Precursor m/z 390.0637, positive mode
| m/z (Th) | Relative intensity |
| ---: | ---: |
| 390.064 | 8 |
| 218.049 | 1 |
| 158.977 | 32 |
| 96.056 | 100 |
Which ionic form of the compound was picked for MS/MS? [M+H]+. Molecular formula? C16H13Cl2N7O. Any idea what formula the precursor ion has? C16H14Cl2N7O+. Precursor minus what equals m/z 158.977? C9H9N7O. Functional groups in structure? benzene ring, pyrazole, pyrimidine, aryl chloride. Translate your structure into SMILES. Cn1ncnc1Cn1cnc2c(cnn2Cc2ccc(Cl)cc2Cl)c1=O. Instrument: Bruker timsTOF Pro 2. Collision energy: 40 eV. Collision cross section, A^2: 193.9.
